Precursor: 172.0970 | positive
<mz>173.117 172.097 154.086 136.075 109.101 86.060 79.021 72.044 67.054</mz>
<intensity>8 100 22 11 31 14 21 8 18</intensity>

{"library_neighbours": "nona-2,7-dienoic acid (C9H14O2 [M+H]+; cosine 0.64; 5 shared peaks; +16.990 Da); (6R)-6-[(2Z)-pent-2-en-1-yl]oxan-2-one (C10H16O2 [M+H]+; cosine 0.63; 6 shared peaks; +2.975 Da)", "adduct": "[M+H-H2O]+", "formula": "C8H15NO4", "fragments": "154.086 C8H12NO2+; 136.075 C8H10NO+; 86.060 C4H8NO+; 72.044 C3H6NO+; 67.054 C5H7+", "class": "Organoheterocyclic compounds / Indolizidines", "np_class": "Alkaloids; Lysine alkaloids; Indolizidine alkaloids", "smiles": "OC1CN2CCC(O)C2C(O)C1O", "name": "castanospermine", "main_family": "Fabaceae", "instrument": "Orbitrap ID-X", "collision_energy": "20% (normalized)"}
